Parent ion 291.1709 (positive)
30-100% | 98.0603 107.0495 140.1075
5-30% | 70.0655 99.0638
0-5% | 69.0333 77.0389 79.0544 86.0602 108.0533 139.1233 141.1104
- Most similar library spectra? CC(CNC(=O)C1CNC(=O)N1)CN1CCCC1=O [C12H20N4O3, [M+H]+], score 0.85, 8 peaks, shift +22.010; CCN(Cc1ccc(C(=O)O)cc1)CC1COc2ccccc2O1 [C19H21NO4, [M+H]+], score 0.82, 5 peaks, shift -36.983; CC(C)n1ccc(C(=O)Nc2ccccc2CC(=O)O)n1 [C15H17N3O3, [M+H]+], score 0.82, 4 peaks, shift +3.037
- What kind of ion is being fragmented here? [M+H]+
- Neutral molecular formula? C16H22N2O3
- SMILES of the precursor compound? CC(CCN1CCCC1=O)NC(=O)Cc1ccccc1O
- Instrument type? Bruker timsTOF Pro 2
- CE: 40 eV
- Collision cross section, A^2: 167.3
